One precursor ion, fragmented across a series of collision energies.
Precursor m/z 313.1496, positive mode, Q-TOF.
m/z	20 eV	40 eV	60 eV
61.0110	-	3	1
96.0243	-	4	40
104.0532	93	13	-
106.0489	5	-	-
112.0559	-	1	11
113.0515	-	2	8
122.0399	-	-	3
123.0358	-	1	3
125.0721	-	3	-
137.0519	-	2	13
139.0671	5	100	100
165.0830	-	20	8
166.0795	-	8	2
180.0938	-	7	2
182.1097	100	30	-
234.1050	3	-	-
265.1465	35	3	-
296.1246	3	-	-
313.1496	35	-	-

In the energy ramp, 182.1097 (C9H13FN3+) starts as the base peak and 139.0671 (C7H8FN2+) ends as it.
Precursor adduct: [M+H]+. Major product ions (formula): 265.1465 C13H18FN4O+, 182.1097 C9H13FN3+, 165.0830 C9H10FN2+, 139.0671 C7H8FN2+, 137.0519 C7H6FN2+, 104.0532 C4H10NS+, 96.0243 C5H3FN+. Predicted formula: C14H21FN4OS. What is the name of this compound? (2S)-2-amino-1-[4-(5-fluoropyridin-2-yl)piperazin-1-yl]-4-(methylsulfanyl)butan-1-one. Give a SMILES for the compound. CSCCC(N)C(=O)N1CCN(c2ccc(F)cn2)CC1.
